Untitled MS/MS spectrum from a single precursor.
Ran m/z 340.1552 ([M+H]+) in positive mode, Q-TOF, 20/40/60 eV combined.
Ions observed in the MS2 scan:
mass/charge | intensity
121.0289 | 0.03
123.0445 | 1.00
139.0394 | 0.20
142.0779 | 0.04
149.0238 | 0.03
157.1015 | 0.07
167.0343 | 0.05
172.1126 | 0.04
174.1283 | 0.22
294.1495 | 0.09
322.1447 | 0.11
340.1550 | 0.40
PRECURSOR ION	C20H22NO4+
FRAGMENTS	322.1447 C20H20NO3+, 294.1495 C19H20NO2+, 174.1283 C12H16N+, 139.0394 C7H7O3+, 123.0445 C7H7O2+
NEUTRAL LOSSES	H2O (water) to 322.1447, CH2O2 (formic acid (or H2O + CO)) to 294.1495
FORMULA	C20H21NO4
RDBE	11
GROUPS	carboxylic acid, amide, benzene ring, furan
SMILES	Cc1coc(CC(=O)O)c1C(=O)N1Cc2cccc3c2C(CCC3)C1
